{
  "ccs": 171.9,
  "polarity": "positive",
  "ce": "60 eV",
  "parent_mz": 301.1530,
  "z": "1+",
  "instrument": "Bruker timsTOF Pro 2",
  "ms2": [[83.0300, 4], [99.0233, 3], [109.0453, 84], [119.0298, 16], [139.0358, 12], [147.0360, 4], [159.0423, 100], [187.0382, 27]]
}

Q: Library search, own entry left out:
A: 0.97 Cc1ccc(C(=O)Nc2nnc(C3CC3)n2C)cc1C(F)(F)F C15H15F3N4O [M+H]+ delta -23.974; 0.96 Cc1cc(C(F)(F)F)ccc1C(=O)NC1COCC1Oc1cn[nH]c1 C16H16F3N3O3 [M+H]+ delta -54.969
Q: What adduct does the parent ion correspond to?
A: [M+H]+
Q: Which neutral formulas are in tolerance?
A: C15H19F3N2O (+2.6 ppm), C8H22FN6O3P (-5.9 ppm), C10H22F2N4O2S (+8.6 ppm); 30 CHNOPSFCl formulas within 10 ppm
Q: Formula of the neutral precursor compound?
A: C15H19F3N2O
Q: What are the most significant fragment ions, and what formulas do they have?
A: 187.0382 C9H6F3O+; 159.0423 C8H6F3+; 139.0358 C8H5F2+; 99.0233 C8H3+
Q: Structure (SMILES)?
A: Cc1ccc(C(=O)N(C)C2(CN)CCC2)cc1C(F)(F)F
Q: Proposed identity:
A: N-[1-(aminomethyl)cyclobutyl]-N,4-dimethyl-3-(trifluoromethyl)benzamide
